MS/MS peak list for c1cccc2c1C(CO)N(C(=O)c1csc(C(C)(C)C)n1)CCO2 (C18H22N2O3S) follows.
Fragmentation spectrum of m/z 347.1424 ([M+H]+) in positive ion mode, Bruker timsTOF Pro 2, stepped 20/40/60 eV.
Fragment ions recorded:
{"peaks": {"211.091": 999,"168.049": 510,"347.143": 319,"167.065": 280,"329.133": 114,"111.987": 33,"111.002": 31,"162.092": 28,"186.059": 22}}
